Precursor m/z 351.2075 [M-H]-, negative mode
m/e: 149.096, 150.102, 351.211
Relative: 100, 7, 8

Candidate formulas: C22H28N2O2 (-0.9 ppm), C14H32N4O4S (+1.0 ppm), C17H31F3N2S (-3.5 ppm), C15H33FN4S2 (+4.9 ppm); 30 CHNOPSFCl formulas within 10 ppm. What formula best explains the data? C22H28N2O2. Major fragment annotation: 149.096 C10H13O-. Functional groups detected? amide; secondary amine; benzene ring. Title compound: 2-[5-methyl-2-(propan-2-yl)phenoxy]-N-(1,2,3,4-tetrahydroisoquinolin-8-yl)propanamide. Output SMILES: c1cc2c(c(NC(=O)C(C)Oc3cc(C)ccc3C(C)C)c1)CNCC2. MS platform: Bruker timsTOF Pro 2. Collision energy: 20/40/60 eV combined. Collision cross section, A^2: 193.6.
